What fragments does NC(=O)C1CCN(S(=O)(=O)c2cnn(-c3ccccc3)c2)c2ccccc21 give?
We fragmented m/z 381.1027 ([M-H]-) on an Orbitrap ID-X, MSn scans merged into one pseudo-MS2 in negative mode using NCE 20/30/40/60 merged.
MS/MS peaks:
Dominant (over 30%):
141.046 [C9H5N2-]
Intermediate (5 to 30%):
143.061 [C9H7N2-] 207.023 [C9H7N2O2S-] 65.014 [C3HN2-] 381.103 [C19H17N4O3S-] 206.015 [C9H6N2O2S-] 92.051 [C6H6N-] 116.051 [C8H6N-]
Minor (up to 5%):
41.998 [CNO-] 64.007 [C3N2-]
